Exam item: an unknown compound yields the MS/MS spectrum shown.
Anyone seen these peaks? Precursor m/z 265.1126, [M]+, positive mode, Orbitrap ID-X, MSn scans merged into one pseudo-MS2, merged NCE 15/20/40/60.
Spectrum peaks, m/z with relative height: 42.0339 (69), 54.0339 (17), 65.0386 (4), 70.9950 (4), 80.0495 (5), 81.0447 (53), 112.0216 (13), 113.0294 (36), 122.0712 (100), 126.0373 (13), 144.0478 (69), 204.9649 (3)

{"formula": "C12H17N4OS+", "name": "thiamine", "smiles": "Cc1ncc(C[n+]2csc(CCO)c2C)c(N)n1", "reported_from": "Escherichia coli, Homo sapiens, Trigonella foenum-graecum and 2 more"}
